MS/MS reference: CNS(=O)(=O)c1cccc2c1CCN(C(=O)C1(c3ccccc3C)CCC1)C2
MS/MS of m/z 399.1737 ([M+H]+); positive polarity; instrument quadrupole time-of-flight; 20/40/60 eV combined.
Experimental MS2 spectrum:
(91.0549,5) | (115.0547,7) | (117.0703,12) | (119.0861,10) | (129.0704,4) | (130.0686,4) | (131.0860,22) | (145.1020,9) | (227.0856,7) | (343.1483,5) | (371.1434,11) | (399.1744,100)
